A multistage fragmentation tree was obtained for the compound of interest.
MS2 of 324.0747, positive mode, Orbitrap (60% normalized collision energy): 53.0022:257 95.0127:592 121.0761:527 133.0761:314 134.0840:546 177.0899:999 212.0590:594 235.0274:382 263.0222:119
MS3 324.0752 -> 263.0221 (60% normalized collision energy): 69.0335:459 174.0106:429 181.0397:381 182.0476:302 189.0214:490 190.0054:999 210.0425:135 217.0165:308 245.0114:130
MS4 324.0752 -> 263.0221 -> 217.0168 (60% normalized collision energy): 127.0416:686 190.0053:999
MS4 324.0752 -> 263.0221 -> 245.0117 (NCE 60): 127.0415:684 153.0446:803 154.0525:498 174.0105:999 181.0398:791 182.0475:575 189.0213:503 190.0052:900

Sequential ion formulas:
C14H15ClN3O4+ -(C2H7NO)-> C12H8ClN2O3+ -(CH2O2)-> C11H6ClN2O+
C14H15ClN3O4+ -(C2H7NO)-> C12H8ClN2O3+ -(H2O)-> C12H6ClN2O2+
{"adduct": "[M+H]+", "formula": "C14H14ClN3O4", "smiles": "O=C1NCCN1c1cc(NC(=O)C2(C(=O)O)CC2)ccc1Cl"}
